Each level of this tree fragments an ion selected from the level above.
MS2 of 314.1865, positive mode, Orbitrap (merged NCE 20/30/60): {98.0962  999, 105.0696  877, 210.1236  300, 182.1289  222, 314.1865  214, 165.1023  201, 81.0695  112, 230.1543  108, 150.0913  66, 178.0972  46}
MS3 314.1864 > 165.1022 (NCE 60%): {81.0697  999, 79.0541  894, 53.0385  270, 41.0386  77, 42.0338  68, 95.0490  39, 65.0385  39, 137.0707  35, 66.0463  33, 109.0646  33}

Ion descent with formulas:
C18H24N3O2+ -(C9H11NO)-> C9H13N2O+
Question: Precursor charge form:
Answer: [M+H]+
Question: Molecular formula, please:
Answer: C18H23N3O2
Question: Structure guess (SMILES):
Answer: Cc1noc(C2(NC(=O)Cc3ccccc3C)CCCCC2)n1
